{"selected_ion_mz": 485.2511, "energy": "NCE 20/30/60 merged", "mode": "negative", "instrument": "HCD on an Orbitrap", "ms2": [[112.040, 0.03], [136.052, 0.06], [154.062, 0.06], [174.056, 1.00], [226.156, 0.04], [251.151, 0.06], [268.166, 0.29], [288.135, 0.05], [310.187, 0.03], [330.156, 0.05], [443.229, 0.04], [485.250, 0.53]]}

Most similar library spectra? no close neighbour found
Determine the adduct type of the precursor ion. [M-H]-
Neutral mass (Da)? 486.2591
Proposed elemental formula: C24H34N6O5
Peak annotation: 268.166 C13H22N3O3-, 251.151 C12H19N4O2-, 174.056 C10H8NO2-
What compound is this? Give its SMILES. CC(=O)NC(CC(C)C)C(=O)NC(CCCN=C(N)N)C(=O)Nc1ccc2c(C)cc(=O)oc2c1
Compound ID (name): Ac-Leu-Arg-AMC
